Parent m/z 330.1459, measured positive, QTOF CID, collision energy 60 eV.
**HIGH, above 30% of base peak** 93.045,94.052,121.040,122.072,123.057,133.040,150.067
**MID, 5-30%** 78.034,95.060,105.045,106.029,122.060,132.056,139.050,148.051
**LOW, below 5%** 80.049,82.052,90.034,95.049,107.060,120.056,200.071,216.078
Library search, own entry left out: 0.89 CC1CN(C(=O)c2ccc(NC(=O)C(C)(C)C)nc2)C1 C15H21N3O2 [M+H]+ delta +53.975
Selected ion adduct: [M+H]+
Anyone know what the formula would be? C17H19N3O4
Give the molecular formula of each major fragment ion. 150.067 C7H8N3O+; 123.057 C6H7N2O+; 121.040 C6H5N2O+; 94.052 C5H6N2+; 93.045 C5H5N2+
Structure, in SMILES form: CC(C)Nc1ccc(C(=O)N2CCc3occc3C2C(=O)O)cn1
